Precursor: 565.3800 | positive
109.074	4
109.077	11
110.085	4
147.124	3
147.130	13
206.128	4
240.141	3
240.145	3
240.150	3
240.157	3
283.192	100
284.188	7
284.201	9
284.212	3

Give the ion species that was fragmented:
[2M+H]+
What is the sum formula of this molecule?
C14H23FN4O
What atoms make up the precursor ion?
C28H47F2N8O2+
Fragmentation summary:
206.128 C11H16N3O+, 147.130 C7H16FN2+, 109.074 C6H9N2+
Functional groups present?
amide, tertiary amine, piperazine, pyrazole
Connectivity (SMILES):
Cc1n[nH]c(C)c1CC(=O)N1CCN(CCCF)CC1
MS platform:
Bruker timsTOF Pro 2
Collision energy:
stepped 20/40/60 eV
Collision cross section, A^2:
257.9
